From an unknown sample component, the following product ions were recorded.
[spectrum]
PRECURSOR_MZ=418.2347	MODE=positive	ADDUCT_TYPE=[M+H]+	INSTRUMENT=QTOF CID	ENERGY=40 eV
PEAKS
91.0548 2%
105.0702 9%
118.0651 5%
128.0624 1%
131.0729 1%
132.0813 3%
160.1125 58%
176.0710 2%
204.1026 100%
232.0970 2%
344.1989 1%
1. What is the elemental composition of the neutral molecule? C22H31N3O5
2. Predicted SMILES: COC(=O)CC(C)N1CCN(C(=O)C(Cc2ccccc2)N2CCCOC2=O)CC1
